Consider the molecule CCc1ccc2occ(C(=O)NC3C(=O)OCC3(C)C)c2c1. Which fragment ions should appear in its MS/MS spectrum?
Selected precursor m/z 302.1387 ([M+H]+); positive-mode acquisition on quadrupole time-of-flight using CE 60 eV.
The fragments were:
TALL | 91.055 [C7H7+] 102.047 [C8H6+] 115.055 [C9H7+] 130.042 [C9H6O+] 173.060 [C11H9O2+]
MEDIUM | 117.071 [C9H9+] 158.037 [C10H6O2+]
SHORT | 127.055 [C10H7+] 145.065 [C10H9O+]
